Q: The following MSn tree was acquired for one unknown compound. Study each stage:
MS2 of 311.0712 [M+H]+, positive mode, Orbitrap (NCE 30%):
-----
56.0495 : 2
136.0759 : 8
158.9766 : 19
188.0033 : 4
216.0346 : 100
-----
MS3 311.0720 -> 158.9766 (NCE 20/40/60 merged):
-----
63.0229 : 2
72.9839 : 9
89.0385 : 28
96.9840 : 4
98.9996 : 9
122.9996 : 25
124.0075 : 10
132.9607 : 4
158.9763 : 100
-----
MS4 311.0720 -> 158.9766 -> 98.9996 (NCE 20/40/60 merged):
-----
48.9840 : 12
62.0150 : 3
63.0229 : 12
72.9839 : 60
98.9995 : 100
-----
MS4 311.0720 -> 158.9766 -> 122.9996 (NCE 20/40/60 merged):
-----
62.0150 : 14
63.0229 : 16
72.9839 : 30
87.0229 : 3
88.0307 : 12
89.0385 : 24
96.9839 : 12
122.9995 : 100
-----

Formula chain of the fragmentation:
C15H17Cl2N2O+ -(C8H12N2O)-> C7H5Cl2+ -(C2HCl)-> C5H4Cl+
C15H17Cl2N2O+ -(C8H12N2O)-> C7H5Cl2+ -(ClH)-> C7H4Cl+
Which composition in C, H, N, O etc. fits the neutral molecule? C15H16Cl2N2O
Enter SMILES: C(NCCCOc1ccccn1)c1cccc(Cl)c1Cl
